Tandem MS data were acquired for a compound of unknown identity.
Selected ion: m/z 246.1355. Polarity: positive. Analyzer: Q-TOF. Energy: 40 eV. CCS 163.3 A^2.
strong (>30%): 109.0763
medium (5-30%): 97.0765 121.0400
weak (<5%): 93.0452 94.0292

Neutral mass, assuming [M+H]+: 246.1355 - 1.0073 = 245.1282 Da.
With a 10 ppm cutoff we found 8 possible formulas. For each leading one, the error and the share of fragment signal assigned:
C12H15N5O +2.3 ppm, 100%
C9H16FN5O2 -2.4 ppm, 86%
C10H20N3O2P -4.4 ppm, 86%
C11H20ClN3O -5.2 ppm, 81%
Taking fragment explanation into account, C12H15N5O ranks highest (+2.3 ppm; RDBE 8).
MS2 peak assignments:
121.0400 C6H5N2O+, loss of C6H11N3
109.0763 C6H9N2+, loss of C6H7N3O
97.0765 C5H9N2+, loss of C7H7N3O
93.0452 C5H5N2+, loss of C7H11N3O
So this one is N-[(1,5-dimethyl-1H-pyrazol-4-yl)methyl]-4-methylpyrimidine-5-carboxamide, C12H15N5O, with SMILES Cc1ncncc1C(=O)NCc1cnn(C)c1C.
